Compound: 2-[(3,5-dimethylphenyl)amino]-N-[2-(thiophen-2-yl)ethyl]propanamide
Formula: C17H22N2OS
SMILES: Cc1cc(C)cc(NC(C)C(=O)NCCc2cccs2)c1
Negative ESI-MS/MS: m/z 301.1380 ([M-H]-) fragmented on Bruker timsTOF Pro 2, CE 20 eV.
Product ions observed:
strong (>30%): 191.119
medium (5-30%): 173.110 97.012
CCS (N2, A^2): 183.8
